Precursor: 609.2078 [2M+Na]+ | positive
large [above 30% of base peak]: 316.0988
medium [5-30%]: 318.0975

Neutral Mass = 293.1086
Formula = C15H19NO3S
Fragments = 316.0988 C15H19NNaO3S+
Instrument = Bruker timsTOF Pro 2
Collision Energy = 20 eV
Ccs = 243.9
